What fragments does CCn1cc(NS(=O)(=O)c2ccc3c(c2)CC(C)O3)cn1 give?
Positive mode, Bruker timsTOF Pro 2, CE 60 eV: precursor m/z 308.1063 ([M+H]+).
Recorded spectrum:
above 30% of base peak: m/z 96.056
5-30%: m/z 69.045 / 77.039 / 79.054 / 83.061 / 103.055 / 110.072 / 133.065
